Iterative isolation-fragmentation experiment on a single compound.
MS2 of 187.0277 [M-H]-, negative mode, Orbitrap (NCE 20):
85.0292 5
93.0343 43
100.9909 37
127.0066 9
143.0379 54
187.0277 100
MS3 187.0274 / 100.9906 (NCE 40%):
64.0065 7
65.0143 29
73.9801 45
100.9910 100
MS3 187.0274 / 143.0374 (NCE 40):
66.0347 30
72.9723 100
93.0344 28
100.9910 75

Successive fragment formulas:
C7H8ClN2O2-, minus C4H6O2 gives C3H2ClN2-
C7H8ClN2O2-, minus CO2 gives C6H8ClN2-
{"formula": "C7H9ClN2O2", "name": "2-(4-chloro-1H-pyrazol-1-yl)-2-methylpropanoic acid", "smiles": "CC(C)(C(=O)O)n1cc(Cl)cn1"}
